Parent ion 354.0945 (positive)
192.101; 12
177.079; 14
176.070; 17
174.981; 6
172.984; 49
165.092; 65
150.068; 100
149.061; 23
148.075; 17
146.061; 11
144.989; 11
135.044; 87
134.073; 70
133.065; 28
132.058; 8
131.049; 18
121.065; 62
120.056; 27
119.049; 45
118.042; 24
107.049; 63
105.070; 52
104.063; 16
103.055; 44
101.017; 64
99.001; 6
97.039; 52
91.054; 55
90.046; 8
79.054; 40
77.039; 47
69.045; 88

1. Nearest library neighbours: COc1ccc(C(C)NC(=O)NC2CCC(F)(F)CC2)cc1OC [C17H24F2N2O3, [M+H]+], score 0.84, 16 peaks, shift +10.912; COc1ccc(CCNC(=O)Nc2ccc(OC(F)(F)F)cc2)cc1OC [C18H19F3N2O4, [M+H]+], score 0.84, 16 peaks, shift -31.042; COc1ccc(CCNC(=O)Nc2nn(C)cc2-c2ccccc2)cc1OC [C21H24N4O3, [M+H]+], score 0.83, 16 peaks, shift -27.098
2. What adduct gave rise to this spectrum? [M+H]+
3. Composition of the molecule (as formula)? C15H19N3O3S2
4. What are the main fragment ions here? 165.092 C10H13O2+; 135.044 C8H7O2+; 101.017 C3H5N2S+
5. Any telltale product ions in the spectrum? 121.065 = methoxybenzyl; 107.049 = hydroxybenzyl; 91.054 = benzyl/tropylium; 77.039 = phenyl
6. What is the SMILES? O(C)c1ccc(CCNC(=O)CSc2nnc(C)s2)cc1OC
7. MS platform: Bruker timsTOF Pro 2
8. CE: 60 eV
9. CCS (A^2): 167.6
